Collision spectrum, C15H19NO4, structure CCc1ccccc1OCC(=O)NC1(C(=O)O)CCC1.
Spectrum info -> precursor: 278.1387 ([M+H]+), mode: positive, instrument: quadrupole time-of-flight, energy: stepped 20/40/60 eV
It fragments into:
- over 30%: 105.071 [C8H9+] / 135.081 [C9H11O+] / 204.139 [C13H18NO+] / 232.134 [C14H18NO2+]
- 5 to 30%: 77.040 [C6H5+] / 79.056 [C6H7+] / 82.066 [C5H8N+] / 103.055 [C8H7+] / 120.058 [C8H8O+]
- up to 5%: 70.067 [C4H8N+] / 91.055 [C7H7+] / 100.077 [C5H10NO+] / 128.071 [C6H10NO2+] / 175.112
